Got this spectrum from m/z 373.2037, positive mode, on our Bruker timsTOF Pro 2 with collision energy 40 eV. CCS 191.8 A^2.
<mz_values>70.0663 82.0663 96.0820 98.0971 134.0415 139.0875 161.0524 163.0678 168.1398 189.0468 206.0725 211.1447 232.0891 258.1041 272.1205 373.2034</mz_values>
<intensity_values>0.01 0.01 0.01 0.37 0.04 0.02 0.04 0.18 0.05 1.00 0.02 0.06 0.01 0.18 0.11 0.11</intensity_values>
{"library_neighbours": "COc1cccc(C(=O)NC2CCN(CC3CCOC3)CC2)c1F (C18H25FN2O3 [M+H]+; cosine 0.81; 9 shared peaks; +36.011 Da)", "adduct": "[M+H]+", "formula": "C20H25FN4O2", "fragments": "272.1205 C15H15FN3O+; 258.1041 C14H13FN3O+; 211.1447 C11H19N2O2+; 189.0468 C10H6FN2O+; 168.1398 C10H18NO+; 163.0678 C9H8FN2+; 161.0524 C9H6FN2+; 98.0971 C6H12N+", "name": "1-(4-fluorophenyl)-N-{1-[(oxolan-3-yl)methyl]piperidin-4-yl}-1H-imidazole-5-carboxamide", "smiles": "O=C(NC1CCN(CC2CCOC2)CC1)c1cncn1-c1ccc(F)cc1"}
